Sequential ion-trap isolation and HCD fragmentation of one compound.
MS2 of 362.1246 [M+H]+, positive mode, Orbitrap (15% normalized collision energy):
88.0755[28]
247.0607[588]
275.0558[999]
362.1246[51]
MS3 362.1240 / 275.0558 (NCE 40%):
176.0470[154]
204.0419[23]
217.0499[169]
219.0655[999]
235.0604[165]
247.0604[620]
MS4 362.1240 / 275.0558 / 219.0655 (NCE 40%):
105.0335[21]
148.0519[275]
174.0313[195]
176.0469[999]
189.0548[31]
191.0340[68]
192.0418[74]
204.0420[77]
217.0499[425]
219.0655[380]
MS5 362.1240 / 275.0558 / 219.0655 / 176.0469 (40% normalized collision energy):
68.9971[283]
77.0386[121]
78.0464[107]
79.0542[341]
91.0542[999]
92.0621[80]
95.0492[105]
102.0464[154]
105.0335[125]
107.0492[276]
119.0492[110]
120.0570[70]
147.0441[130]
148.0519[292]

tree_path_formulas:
C18H20NO7+, minus C4H9NO gives C14H11O6+, minus C2O2 gives C12H11O4+, minus C2H3O gives C10H8O3+
{"formula": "C18H19NO7", "smiles": "COc1cc2c(C)c(CC(=O)N3CCOCC3)c(=O)oc2c(C=O)c1O", "name": "7-Hydroxy-6-methoxy-4-methyl-3-(2-morpholino-2-oxoethyl)-2-oxo-2H-chromene-8-carbaldehyde"}
